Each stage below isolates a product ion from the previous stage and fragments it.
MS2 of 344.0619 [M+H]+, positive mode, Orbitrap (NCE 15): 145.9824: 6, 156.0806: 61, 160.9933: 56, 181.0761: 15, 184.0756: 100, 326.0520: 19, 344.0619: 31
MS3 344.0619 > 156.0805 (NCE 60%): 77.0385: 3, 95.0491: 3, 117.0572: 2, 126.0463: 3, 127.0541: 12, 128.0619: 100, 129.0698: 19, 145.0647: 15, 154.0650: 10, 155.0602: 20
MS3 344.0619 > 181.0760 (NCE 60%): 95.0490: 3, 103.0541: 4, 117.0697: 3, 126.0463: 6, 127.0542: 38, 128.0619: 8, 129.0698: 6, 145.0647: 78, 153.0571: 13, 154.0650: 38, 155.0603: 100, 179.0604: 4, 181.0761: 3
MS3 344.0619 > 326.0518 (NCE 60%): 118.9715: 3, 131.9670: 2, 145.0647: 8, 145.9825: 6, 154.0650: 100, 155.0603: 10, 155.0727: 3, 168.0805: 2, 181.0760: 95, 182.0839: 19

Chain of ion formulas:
C17H15ClN3OS+ -(C6H5ClN2OS)-> C11H10N+
C17H15ClN3OS+ -(C5H6ClNOS)-> C12H9N2+
C17H15ClN3OS+ -(H2O)-> C17H13ClN3S+
Question: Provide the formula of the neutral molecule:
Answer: C17H14ClN3OS
Question: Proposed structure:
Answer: O=C(CNc1cccc2ccccc12)NN=Cc1ccc(Cl)s1
